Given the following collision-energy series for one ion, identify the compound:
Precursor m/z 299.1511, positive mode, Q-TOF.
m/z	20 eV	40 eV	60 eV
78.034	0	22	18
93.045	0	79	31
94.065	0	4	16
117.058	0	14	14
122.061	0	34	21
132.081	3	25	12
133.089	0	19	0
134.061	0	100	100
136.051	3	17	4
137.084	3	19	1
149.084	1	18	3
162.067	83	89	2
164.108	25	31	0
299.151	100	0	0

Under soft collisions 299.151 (C16H19N4O2+) leads; under hard collisions 134.061 (C8H8NO+) leads.
Q: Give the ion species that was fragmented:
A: [M+H]+
Q: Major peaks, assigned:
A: 164.108 C10H14NO+; 162.067 C8H8N3O+; 149.084 C7H9N4+; 136.051 C6H6N3O+; 134.061 C8H8NO+; 133.089 C9H11N+; 132.081 C9H10N+; 122.061 C7H8NO+
Q: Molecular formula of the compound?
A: C16H18N4O2
Q: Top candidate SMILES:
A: COc1ccc(C)cc1NCCn1nc2ccccn2c1=O
